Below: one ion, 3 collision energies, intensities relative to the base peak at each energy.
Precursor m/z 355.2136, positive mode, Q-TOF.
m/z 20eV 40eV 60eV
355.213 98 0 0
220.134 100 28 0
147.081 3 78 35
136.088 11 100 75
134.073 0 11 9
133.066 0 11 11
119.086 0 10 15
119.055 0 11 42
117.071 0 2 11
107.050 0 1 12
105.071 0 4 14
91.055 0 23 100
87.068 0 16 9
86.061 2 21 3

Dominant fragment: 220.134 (C13H18NO2+) at low energy, 91.055 (C7H7+) at high energy.
{"adduct": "[M+H]+", "formula": "C20H26N4O2", "smiles": "CCC(Nc1ccnc(C2CC2)n1)c1ccccc1OCC(=O)N(C)C"}
